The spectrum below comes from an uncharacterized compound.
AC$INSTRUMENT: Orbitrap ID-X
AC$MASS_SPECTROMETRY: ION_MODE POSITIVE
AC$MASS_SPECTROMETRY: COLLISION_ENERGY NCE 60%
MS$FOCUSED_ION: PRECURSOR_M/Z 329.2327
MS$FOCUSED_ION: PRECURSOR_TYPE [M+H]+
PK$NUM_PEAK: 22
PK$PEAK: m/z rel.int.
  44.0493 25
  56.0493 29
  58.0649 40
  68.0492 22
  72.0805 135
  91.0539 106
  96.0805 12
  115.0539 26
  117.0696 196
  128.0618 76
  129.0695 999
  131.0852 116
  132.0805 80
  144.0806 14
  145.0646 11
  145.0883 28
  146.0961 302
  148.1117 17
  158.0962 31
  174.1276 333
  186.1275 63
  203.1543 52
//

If [M+H]+ is correct, the neutral compound is 329.2327 - 1.0073 = 328.2254 Da.
5 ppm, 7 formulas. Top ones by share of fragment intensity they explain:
C14H28F4N4 +1.3 ppm, 8%
C9H26F2N10O -1.5 ppm, 74%
C12H25FN10 +2.0 ppm, 58%
C19H28N4O -2.7 ppm, 100%
C11H30ClFN8 -3.6 ppm, 7%
Looks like C19H28N4O is the answer: fragments fit, -2.7 ppm, RDBE 8.
Observed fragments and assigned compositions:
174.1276 C12H16N+, loss of C7H13N3O
146.0961 C10H12N+, loss of C9H17N3O
129.0695 C10H9+, loss of C9H20N4O
117.0696 C9H9+, loss of C10H20N4O
72.0805 C4H10N+, loss of C15H19N3O
Matched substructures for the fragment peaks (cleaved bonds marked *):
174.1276 *C1CN(C(*)C)CC1c1ccccc1
It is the C19H28N4O compound drawn as CC(c1nc(C(C)(C)C)no1)N1CC(CN)C(c2ccccc2)C1.
